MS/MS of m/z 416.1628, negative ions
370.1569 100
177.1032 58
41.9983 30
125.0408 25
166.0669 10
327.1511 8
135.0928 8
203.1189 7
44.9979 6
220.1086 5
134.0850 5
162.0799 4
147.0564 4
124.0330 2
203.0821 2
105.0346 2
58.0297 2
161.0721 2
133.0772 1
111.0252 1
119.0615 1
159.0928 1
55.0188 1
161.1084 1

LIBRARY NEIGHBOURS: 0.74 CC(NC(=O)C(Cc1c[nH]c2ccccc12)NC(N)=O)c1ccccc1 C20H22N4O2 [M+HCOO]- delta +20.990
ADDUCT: [M+HCOO]-
NEUTRAL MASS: 371.1645
CANDIDATE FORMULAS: C20H22FN3O3 (+0.2 ppm), C17H26ClF4NO (+1.9 ppm), C15H22F5N3O2 (+3.7 ppm); 37 CHNOPSFCl formulas within 5 ppm
FORMULA: C20H22FN3O3
PRECURSOR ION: C21H23FN3O5-
SMILES: CC(=O)Nc1c(C)cc(NC(=O)NC2COc3ccc(F)cc3C2)cc1C
INSTRUMENT: Orbitrap ID-X, MSn scans merged into one pseudo-MS2
COLLISION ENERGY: NCE 15/20/40/60 merged
